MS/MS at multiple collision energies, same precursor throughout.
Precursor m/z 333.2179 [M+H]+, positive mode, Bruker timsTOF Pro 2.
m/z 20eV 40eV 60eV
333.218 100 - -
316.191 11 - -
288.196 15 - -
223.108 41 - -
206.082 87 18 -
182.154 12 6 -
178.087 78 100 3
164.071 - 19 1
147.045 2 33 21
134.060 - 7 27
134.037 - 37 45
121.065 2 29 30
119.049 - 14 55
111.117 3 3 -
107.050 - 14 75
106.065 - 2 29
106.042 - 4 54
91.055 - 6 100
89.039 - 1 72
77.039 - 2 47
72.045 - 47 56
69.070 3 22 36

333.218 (C19H29N2O3+) is most intense at low collision energy but is overtaken by 91.055 (C7H7+) at high collision energy.
{"fragments": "316.191 C19H26NO3+, 288.196 C18H26NO2+, 223.108 C11H15N2O3+, 206.082 C11H12NO3+, 182.154 C11H20NO+, 178.087 C10H12NO2+, 164.071 C9H10NO2+, 147.045 C9H7O2+", "formula": "C19H28N2O3", "smiles": "CN(C(=O)COc1ccc(CC(N)=O)cc1)C1CCCCCCC1", "name": "2-[4-(carbamoylmethyl)phenoxy]-N-cyclooctyl-N-methylacetamide"}
